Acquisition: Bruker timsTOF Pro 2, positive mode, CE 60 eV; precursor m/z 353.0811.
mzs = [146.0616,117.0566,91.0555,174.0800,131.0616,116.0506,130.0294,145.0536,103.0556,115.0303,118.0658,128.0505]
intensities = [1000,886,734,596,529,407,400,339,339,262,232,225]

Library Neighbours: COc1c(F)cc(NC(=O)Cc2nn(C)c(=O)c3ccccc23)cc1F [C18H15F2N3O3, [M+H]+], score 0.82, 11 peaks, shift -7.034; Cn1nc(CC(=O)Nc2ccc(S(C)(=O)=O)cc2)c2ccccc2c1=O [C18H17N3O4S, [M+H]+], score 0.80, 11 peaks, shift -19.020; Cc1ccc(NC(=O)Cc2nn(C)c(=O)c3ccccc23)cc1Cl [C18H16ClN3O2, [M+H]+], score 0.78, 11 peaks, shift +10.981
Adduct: [M+H]+
Formula: C18H13ClN4O2
Smiles: Cn1nc(CC(=O)Nc2ccc(C#N)c(Cl)c2)c2ccccc2c1=O
